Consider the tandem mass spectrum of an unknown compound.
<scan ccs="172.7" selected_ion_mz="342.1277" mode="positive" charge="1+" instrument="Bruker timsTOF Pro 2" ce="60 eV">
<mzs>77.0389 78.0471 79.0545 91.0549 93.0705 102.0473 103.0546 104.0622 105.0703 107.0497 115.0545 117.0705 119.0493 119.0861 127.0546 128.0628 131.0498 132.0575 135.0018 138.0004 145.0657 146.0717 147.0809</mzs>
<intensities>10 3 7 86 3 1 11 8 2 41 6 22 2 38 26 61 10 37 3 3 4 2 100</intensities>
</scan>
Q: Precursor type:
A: [M+H]+
Q: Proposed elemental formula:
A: C18H19N3O2S
Q: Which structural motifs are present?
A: tertiary amine; benzene ring; thiophene; pyrimidine
Q: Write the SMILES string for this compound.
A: CN(CCc1ccc2c(c1)CCO2)Cc1nc2ccsc2c(=O)[nH]1
